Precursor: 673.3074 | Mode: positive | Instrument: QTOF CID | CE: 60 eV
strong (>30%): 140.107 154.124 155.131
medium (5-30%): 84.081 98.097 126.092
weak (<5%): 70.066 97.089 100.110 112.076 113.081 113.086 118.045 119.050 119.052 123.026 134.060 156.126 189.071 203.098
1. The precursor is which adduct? [2M+H]+
2. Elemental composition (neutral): C17H24N2O3S
3. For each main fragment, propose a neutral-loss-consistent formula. 154.124 C9H16NO+; 140.107 C8H14NO+; 98.097 C6H12N+
4. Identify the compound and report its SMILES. c1ccc(C(N)=O)cc1CS(=O)C(C)C(=O)N1CCCCCC1
